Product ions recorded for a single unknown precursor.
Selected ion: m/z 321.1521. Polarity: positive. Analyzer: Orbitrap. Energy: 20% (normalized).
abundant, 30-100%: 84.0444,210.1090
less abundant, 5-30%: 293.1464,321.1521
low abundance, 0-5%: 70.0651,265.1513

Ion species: [M+H]+
Precursor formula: C16H19F2N4O+
The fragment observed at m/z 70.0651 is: C4H8N+
The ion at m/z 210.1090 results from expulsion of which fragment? C4H5N3O
Suggest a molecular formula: C16H18F2N4O
Ring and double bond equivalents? 9
Which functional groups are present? amide, benzene ring, piperidine, aryl fluoride
Give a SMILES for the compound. C1CN(C(=O)c2cn(C)nn2)CCC1Cc1ccc(F)c(F)c1
Can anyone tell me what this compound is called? 4-[(3,4-difluorophenyl)methyl]-1-(1-methyl-1H-1,2,3-triazole-4-carbonyl)piperidine
